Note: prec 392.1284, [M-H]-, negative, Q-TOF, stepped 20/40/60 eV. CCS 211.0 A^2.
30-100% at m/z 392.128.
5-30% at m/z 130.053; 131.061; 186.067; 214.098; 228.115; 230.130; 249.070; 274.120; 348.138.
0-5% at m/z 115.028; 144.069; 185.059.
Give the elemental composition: C18H23N3O5S
In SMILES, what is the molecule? Cc1nc2cc(C(=O)NC(C(=O)O)C(C)C)ccc2n1C1CCS(=O)(=O)C1
